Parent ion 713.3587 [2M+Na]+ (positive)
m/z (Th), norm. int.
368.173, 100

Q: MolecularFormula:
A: C22H23N3O
Q: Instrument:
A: Bruker timsTOF Pro 2
Q: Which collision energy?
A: stepped 20/40/60 eV
Q: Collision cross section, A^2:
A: 268.2
